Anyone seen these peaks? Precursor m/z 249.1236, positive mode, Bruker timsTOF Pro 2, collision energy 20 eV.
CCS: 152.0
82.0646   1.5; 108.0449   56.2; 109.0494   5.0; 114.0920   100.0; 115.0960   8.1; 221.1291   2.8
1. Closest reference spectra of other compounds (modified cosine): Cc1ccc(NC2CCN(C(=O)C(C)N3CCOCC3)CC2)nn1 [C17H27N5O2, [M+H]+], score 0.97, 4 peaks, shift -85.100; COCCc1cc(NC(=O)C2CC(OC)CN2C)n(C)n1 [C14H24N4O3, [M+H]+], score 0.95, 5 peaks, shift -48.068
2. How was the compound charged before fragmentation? [M+H-NH3]+
3. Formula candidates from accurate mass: C13H19N3O3 (+0.9 ppm), C7H20N7O2P (+4.8 ppm), C11H24NO4P (-5.4 ppm), C11H16FN7 (-8.5 ppm), C13H19F4N (-9.4 ppm); 10 CHNOPSFCl formulas within 10 ppm
4. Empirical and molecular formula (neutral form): C13H19N3O3
5. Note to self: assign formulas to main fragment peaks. 114.0920 C6H12NO+, 108.0449 C6H6NO+
6. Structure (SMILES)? COCC1(C(N)=O)CCCN1C(=O)c1cc[nH]c1C
